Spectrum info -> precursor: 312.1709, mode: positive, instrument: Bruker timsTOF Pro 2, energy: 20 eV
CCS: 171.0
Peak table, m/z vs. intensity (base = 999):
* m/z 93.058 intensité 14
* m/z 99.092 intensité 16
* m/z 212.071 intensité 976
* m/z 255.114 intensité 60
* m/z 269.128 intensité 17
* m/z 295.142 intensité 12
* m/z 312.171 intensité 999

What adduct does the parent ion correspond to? [M+H]+. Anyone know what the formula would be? C18H21N3O2. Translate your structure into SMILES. CC1CN(C(=O)c2cccc(OCc3cccnc3)c2)CCN1. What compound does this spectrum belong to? 3-methyl-1-{3-[(pyridin-3-yl)methoxy]benzoyl}piperazine.
